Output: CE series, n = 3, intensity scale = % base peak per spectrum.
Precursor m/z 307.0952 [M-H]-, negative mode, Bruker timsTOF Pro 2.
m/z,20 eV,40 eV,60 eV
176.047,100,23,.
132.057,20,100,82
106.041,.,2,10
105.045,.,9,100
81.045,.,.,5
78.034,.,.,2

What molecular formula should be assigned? C15H12N6O2. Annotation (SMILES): Cn1cnc2cc(C(=O)OCc3ccc4[nH]nnc4c3)cnc21.
